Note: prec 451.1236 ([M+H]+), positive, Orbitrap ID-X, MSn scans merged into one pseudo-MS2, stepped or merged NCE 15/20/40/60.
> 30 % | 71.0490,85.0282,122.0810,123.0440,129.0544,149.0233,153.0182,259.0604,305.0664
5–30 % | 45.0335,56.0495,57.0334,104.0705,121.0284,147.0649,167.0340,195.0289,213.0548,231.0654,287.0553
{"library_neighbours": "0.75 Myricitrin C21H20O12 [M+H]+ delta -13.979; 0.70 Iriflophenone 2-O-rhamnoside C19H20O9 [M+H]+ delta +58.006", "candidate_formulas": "C17H27ClN4O4S2 (+0.2 ppm), C21H22O11 (+0.2 ppm), C33H19Cl (-2.7 ppm), C14H25ClF6N2O3S (-3.4 ppm), C11H20F6N4O8 (-4.9 ppm); 162 CHNOPSFCl formulas within 5 ppm", "formula": "C21H22O11", "fragments": "305.0664 C15H13O7+; 259.0604 C14H11O5+; 153.0182 C7H5O4+; 149.0233 C8H5O3+; 129.0544 C6H9O3+; 123.0440 C7H7O2+; 85.0282 C4H5O2+; 71.0490 C4H7O+", "class": "Flavonoids / Flavonoid glycosides", "np_class": "Shikimates and Phenylpropanoids; Flavonoids; Dihydroflavonols", "smiles": "CC1OC(OC2C(=O)c3c(O)cc(O)cc3OC2c2ccc(O)c(O)c2)C(O)C(O)C1O", "name": "Astilbin", "reported_from": "Smilax glabra, Vitis vinifera and 20 more"}
